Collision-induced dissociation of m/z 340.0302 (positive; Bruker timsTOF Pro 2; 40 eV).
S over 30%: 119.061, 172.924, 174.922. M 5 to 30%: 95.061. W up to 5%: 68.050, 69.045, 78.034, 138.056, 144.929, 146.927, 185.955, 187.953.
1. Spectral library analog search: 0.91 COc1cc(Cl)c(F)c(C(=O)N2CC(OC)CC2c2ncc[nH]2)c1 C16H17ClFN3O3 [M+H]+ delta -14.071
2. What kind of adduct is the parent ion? [M+H]+
3. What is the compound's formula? C13H14BrN3O3
4. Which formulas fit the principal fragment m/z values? 172.924 C5H2BrO2+; 119.061 C7H7N2+; 95.061 C5H7N2+; 78.034 C5H4N+
5. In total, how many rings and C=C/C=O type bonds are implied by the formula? 8
6. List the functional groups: amide; methoxy; pyrrolidine; furan; imidazole; aryl bromide
7. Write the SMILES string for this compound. COC1CC(c2ncc[nH]2)N(C(=O)c2coc(Br)c2)C1
